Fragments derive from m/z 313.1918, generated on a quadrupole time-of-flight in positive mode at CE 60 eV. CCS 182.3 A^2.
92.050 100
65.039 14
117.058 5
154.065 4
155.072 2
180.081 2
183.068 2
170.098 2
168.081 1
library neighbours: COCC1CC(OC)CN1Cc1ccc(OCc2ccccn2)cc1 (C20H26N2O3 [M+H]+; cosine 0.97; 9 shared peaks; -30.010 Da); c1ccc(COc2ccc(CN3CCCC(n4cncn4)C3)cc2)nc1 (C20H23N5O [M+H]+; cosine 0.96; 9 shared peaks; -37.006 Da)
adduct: [M+H]+
formula: C19H24N2O2
smiles: CC1CN(Cc2ccc(OCc3ccccn3)cc2)CC1CO
name: [(3S,4S)-4-methyl-1-({4-[(pyridin-2-yl)methoxy]phenyl}methyl)pyrrolidin-3-yl]methanol
